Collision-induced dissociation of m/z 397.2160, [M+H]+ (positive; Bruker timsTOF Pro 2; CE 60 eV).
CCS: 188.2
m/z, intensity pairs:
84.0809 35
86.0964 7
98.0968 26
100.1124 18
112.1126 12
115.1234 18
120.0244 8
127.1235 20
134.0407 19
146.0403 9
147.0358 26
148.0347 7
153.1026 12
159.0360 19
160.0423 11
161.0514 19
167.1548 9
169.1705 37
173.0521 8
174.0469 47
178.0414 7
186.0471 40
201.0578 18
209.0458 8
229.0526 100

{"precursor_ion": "C21H26FN6O+", "formula": "C21H25FN6O", "rdbe": "12", "smiles": "c1ccc(-n2ccc(NC(=O)N3CCN(C4CCC4)CC(C)C3)n2)c(C#N)c1F"}
